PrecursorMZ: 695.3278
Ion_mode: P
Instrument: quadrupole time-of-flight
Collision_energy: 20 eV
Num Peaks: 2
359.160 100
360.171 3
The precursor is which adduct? [2M+Na]+. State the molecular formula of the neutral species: C18H20N6O. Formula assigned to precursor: C36H40N12NaO2+. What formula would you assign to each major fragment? 359.160 C18H20N6NaO+.
